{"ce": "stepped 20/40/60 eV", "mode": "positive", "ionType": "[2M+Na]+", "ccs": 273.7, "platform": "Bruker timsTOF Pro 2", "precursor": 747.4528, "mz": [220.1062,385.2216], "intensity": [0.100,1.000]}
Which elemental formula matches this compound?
C19H30N4O3
What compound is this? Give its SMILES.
COc1ccccc1C(C)N(C)C(=O)NCCC(=O)N1CCN(C)CC1
